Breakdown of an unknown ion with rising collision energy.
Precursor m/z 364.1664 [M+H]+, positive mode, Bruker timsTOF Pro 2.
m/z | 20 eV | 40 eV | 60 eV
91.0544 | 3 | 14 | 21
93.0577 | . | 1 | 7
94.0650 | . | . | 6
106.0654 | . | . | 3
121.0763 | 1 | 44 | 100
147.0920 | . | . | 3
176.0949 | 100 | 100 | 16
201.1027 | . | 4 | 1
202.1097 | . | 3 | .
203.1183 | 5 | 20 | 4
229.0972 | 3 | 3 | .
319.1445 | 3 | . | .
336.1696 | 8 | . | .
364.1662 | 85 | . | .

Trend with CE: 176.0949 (C10H12N2O+) dominant early, 121.0763 (C7H9N2+) dominant late.
- Fragment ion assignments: 203.1183 C12H15N2O+, 176.0949 C10H12N2O+, 121.0763 C7H9N2+, 91.0544 C7H7+
- Anyone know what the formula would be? C21H21N3O3
- SMILES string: O=C1CC(Nc2ccc(N3CCCC3=O)cc2)C(=O)N1Cc1ccccc1
